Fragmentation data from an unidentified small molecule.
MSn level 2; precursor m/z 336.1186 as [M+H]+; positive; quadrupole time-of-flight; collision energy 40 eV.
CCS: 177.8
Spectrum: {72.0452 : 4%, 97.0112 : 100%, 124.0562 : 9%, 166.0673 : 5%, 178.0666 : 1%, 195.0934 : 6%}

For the [M+H]+ case the neutral comes to 336.1186 - 1.0073 = 335.1113 Da.
69 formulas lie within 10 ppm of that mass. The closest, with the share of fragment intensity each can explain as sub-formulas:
C13H19F2N3O3S -0.6 ppm, 100%
C16H18FN3O2S +2.8 ppm, 100%
C13H16F3N3O4 +6.1 ppm, 100%
C16H18FN3O2S or C13H16F3N3O4? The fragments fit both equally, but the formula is C16H18FN3O2S (+2.8 ppm, RDBE 9).
Product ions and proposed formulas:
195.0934 C10H12FN2O+, loss of C6H7NOS
166.0673 C9H9FNO+, loss of C7H10N2OS
124.0562 C7H7FN+, loss of C9H12N2O2S
97.0112 C5H5S+, loss of C11H14FN3O2
72.0452 C3H6NO+, loss of C13H13FN2OS
Rough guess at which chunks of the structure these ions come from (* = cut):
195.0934 *CN(CCC(N)=O)c1ccc(F)cc1
97.0112 *Cc1cccs1
72.0452 *CCC(N)=O
The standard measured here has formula C16H18FN3O2S and structure NC(=O)CCN(CC(=O)NCc1cccs1)c1ccc(F)cc1.
